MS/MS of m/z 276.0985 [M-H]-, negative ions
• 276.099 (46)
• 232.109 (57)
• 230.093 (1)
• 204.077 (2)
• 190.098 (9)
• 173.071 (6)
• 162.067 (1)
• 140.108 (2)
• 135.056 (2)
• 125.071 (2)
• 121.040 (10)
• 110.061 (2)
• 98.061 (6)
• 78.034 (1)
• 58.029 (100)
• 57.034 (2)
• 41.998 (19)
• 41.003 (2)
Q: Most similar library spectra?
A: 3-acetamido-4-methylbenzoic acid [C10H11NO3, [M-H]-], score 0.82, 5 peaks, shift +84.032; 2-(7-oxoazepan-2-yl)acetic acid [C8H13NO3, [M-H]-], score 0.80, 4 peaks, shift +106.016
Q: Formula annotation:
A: C13H15N3O4
Q: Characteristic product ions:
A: 41.998 = cyanate
Q: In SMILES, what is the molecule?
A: CC(=O)NC1CCN(C(=O)c2ccc(C(=O)O)nc2)C1
Q: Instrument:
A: Orbitrap ID-X
Q: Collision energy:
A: NCE 20/30/60 merged
